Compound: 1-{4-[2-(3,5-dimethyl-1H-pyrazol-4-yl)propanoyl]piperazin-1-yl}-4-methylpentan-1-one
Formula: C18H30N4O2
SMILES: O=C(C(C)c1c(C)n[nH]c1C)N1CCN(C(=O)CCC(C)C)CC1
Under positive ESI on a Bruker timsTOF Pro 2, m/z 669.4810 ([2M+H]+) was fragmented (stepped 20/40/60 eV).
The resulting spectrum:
123.092 (I=22),
185.166 (I=5),
237.172 (I=15),
335.245 (I=100)
CCS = 256.2
